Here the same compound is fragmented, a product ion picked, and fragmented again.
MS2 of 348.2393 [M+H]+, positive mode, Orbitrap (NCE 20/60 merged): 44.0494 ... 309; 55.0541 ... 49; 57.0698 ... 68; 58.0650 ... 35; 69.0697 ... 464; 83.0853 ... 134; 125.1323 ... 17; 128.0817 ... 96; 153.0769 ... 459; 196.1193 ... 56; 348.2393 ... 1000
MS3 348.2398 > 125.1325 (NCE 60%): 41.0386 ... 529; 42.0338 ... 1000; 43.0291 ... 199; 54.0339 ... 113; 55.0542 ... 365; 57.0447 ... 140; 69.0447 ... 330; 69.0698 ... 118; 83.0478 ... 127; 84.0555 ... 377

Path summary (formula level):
C18H30N5O2+ -(C9H13N5O2)-> C9H17+
Formula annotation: C18H29N5O2
In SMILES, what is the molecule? CN(Cc1nnc2n1CCN(C)C2=O)C(=O)CC1CCC(C)(C)CC1
